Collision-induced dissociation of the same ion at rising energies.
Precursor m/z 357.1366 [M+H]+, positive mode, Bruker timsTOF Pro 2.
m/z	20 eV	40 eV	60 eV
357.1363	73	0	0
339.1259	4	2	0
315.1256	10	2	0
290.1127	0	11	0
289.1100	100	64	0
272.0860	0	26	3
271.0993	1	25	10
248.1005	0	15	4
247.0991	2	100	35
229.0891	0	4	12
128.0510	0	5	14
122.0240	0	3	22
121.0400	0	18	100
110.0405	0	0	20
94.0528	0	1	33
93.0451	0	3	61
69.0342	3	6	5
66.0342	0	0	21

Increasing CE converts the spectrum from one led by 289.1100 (C14H14FN4O2+) to one led by 121.0400 (C6H5N2O+).
Main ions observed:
315.1256 C16H16FN4O2+; 289.1100 C14H14FN4O2+; 271.0993 C14H12FN4O+; 247.0991 C12H12FN4O+; 229.0891 C12H10FN4+; 121.0400 C6H5N2O+; 110.0405 C6H5FN+; 94.0528 C5H6N2+
Which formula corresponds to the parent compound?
C18H17FN4O3
Resolved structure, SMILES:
CC(=O)Nc1cc(NC(=O)c2ccnc(NC(=O)C3CC3)c2)ccc1F
Compound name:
2-cyclopropaneamido-N-(3-acetamido-4-fluorophenyl)pyridine-4-carboxamide
